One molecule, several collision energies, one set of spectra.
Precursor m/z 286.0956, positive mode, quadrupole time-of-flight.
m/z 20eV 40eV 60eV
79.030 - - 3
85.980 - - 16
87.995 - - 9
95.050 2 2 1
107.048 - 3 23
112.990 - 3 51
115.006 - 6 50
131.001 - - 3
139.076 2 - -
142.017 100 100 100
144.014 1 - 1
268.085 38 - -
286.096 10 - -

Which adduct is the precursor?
[M+H]+
Product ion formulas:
268.085 C12H15ClN3O2+; 142.017 C5H5ClN3+; 115.006 C4H4ClN2+; 112.990 C4H2ClN2+; 107.048 C7H7O+
Formula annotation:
C12H16ClN3O3
In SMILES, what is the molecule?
C1(C(CNc2ncc(Cl)cn2)C(=O)O)CCOCC1
Name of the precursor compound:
3-[(5-chloropyrimidin-2-yl)amino]-2-(oxan-4-yl)propanoic acid
